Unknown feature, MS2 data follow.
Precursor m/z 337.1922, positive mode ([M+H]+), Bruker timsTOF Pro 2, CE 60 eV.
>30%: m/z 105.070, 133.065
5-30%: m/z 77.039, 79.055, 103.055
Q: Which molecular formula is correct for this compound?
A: C21H24N2O2
Q: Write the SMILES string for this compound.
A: Cc1ccc(C(=O)NC(Cc2ccccc2)C(=O)NC2CC2)c(C)c1
Q: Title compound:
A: N-cyclopropyl-2-[(2,4-dimethylphenyl)formamido]-3-phenylpropanamide
